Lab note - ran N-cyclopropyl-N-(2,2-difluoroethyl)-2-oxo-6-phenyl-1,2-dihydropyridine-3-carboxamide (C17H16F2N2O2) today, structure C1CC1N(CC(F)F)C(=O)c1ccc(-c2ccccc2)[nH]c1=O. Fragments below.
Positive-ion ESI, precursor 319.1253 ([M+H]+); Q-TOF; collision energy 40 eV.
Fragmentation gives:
{115.055, 12}[C6H8FO+] {142.066, 7}
{198.056, 100}[C12H8NO2+]
